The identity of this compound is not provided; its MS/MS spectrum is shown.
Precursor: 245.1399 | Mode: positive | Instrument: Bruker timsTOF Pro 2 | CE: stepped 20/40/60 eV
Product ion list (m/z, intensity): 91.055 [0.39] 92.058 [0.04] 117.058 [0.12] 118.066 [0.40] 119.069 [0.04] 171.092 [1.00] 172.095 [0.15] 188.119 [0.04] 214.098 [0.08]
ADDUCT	[M+H]+
NEUTRAL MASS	244.1324
FRAGMENTS	214.098 C12H12N3O+; 188.119 C11H14N3+; 171.092 C11H11N2+
NEUTRAL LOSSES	CH5N (methylamine) to 214.098
FORMULA	C13H16N4O
RDBE	8
SMILES	CNC(=O)NC(C)c1nc(-c2ccccc2)c[nH]1
NAME	3-methyl-1-[1-(4-phenyl-1H-imidazol-2-yl)ethyl]urea
